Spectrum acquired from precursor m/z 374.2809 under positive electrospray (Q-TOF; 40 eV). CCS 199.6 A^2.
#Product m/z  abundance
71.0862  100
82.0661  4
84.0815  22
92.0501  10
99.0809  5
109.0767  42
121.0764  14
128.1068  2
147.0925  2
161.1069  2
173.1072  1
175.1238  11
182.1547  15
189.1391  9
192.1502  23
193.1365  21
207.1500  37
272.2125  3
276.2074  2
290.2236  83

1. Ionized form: [M+H]+
2. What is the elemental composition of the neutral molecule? C22H35N3O2
3. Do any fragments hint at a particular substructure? 84.0815 = tetrahydropyridinium (piperidine type)
4. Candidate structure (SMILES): CCC(C)C(=O)N(Cc1ccccn1)C1CCN(C(=O)C(C)(C)CC)CC1
5. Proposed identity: N-[1-(2,2-dimethylbutanoyl)piperidin-4-yl]-2-methyl-N-[(pyridin-2-yl)methyl]butanamide
